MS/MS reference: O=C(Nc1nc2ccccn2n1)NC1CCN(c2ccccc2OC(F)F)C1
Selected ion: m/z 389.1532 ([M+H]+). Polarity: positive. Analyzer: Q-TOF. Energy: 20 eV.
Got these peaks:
{"peak_mz": [229.1151, 161.0463, 389.1537, 209.1092, 212.0888],
 "i": [100, 70, 67, 6, 3]}
